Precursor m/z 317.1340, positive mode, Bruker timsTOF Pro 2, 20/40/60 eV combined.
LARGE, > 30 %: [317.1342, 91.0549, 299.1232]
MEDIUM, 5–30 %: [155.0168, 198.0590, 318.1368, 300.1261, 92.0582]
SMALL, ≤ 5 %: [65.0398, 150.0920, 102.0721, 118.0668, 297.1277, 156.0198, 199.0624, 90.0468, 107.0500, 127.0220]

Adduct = [M+H]+
Candidate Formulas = C14H21FN2O3S (+3.3 ppm), C25H16 (+4.8 ppm), C11H25O8P (-6.3 ppm), C11H25FN2O3S2 (-7.4 ppm), C8H22Cl2N8O (-8.3 ppm); 51 CHNOPSFCl formulas within 10 ppm
Formula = C14H21FN2O3S
Precursor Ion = C14H22FN2O3S+
Smiles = CN(C)S(=O)(=O)c1cccc(CN2CC(F)CC2CO)c1
Name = 3-{[(2S,4S)-4-fluoro-2-(hydroxymethyl)pyrrolidin-1-yl]methyl}-N,N-dimethylbenzene-1-sulfonamide
